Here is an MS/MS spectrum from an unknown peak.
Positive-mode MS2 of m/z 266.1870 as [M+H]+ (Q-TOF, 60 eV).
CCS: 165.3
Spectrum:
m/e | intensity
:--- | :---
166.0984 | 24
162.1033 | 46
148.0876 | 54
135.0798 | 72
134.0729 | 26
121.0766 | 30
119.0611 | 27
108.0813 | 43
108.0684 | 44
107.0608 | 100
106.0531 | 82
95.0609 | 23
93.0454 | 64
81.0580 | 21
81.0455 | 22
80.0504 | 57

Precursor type [M+H]+; M(neutral) = 266.1870 - 1.0073 = 265.1797 Da.
The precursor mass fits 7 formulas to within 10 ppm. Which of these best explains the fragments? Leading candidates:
C11H24FN3O3 -1.7 ppm, 11%
C14H23N3O2 +2.6 ppm, 100%
C7H20FN9O +8.4 ppm, 58%
Fragment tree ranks C14H23N3O2 first (+2.6 ppm, RDBE 5).
The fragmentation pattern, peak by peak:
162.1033 C9H12N3+, loss of C5H12O2
148.0876 C8H10N3+, loss of C6H14O2
121.0766 C7H9N2+, loss of C7H15NO2
108.0813 C7H10N+, loss of C7H14N2O2
108.0684 C6H8N2+, loss of C8H16NO2
107.0608 C6H7N2+, loss of C8H17NO2
106.0531 C6H6N2+, loss of C8H18NO2
93.0454 C5H5N2+, loss of C9H19NO2
80.0504 C5H6N+, loss of C9H18N2O2
Portions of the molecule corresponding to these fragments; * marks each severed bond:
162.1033 *Cc1nc(C)cc(N(C*)CC)n1
108.0684 *Cc1nc(*)cc(C)n1
107.0608 *Cc1nc(*)cc(C)n1
106.0531 *Cc1nc(*)cc(C)n1
Hit: N-ethyl-2-(methoxymethyl)-6-methyl-N-[(oxolan-2-yl)methyl]pyrimidin-4-amine, C14H23N3O2, CCN(CC1CCCO1)c1cc(C)nc(COC)n1
